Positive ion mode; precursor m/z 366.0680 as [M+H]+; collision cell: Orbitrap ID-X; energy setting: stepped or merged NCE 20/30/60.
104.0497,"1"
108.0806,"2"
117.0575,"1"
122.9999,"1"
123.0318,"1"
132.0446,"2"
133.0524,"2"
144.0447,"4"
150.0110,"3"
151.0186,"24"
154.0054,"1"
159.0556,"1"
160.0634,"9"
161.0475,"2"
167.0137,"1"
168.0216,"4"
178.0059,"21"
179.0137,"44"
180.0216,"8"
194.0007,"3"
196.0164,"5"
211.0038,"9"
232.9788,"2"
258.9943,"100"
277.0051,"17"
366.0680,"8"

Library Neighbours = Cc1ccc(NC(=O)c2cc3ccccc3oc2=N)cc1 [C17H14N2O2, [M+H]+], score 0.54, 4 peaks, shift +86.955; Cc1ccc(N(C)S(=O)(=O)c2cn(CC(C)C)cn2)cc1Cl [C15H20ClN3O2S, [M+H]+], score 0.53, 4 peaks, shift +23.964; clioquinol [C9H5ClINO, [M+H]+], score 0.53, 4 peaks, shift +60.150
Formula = C16H16ClN3O3S
Precursor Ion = C16H17ClN3O3S+
Fragments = 258.9943 C9H8ClN2O3S+; 180.0216 C9H7ClNO+; 178.0059 C9H5ClNO+; 144.0447 C9H6NO+
Smiles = c1cccc(N2C(=O)c3cc(S(N)(=O)=O)c(Cl)cc3NC2C)c1C
Name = BIDD:GT0410
